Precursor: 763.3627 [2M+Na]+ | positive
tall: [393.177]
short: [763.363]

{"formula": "C19H25F3N2O2", "instrument": "Bruker timsTOF Pro 2", "collision_energy": "20 eV", "ccs": "270.0"}
